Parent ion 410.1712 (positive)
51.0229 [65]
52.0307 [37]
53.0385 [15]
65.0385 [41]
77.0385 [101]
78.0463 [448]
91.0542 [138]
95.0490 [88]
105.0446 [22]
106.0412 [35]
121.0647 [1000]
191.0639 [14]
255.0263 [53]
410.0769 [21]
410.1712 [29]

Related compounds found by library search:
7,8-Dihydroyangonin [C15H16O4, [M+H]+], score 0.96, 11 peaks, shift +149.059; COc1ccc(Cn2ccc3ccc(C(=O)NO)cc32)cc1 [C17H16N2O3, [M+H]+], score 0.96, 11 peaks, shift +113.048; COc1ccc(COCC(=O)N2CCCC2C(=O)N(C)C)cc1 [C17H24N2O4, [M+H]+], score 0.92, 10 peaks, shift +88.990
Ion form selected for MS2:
[M+H]+
Deduce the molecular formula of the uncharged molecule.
C22H23N3O5
Q: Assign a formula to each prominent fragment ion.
121.0647 C8H9O+, 91.0542 C7H7+, 78.0463 C6H6+
Product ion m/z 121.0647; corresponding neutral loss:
C14H15N3O4
Which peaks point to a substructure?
121.0647 = methoxybenzyl; 91.0542 = benzyl/tropylium; 77.0385 = phenyl
Which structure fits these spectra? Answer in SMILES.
c1cc2c(=O)n(Cc3ccc(OC)cc3)c(N3CCOCC3)nc2cc1C(=O)OC
State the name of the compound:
METHYL 3-[(4-METHOXYPHENYL)METHYL]-2-(MORPHOLIN-4-YL)-4-OXO-3,4-DIHYDROQUINAZOLINE-7-CARBOXYLATE
Instrument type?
Orbitrap ID-X, MSn scans merged into one pseudo-MS2
Which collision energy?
stepped or merged NCE 15/20/40/60
